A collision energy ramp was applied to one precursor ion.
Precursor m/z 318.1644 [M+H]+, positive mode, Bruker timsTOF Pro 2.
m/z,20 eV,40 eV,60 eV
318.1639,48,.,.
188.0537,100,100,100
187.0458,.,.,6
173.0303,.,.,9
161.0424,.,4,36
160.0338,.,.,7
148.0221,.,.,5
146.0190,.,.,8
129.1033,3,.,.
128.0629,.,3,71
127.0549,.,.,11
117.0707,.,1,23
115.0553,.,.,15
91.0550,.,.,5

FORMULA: C17H23N3OS
SMILES: Cc1ncsc1-c1ccc(CN2CCN(CCO)CC2)cc1
